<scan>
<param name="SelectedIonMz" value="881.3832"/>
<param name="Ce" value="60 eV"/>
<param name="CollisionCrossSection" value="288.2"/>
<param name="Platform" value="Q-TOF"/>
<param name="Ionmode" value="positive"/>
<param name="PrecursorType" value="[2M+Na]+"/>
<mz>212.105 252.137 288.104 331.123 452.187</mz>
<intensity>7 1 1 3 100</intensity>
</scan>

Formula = C24H31NO4S
Precursor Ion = C48H62N2NaO8S2+
Fragments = 452.187 C24H31NNaO4S+; 212.105 C12H15NNaO+
Rdbe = 10
Groups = amide, sulfone, benzene ring
Smiles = C(Oc1c(C)cccc1C)C(=O)N(Cc1ccc(C(C)C)cc1)C1CCS(=O)(=O)C1
